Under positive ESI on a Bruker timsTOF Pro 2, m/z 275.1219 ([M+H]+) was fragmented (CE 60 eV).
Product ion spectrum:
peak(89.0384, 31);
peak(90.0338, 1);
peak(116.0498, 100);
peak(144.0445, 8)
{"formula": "C15H18N2OS", "smiles": "CC1(C)CN(C(=O)c2ccc3[nH]ccc3c2)CCS1"}
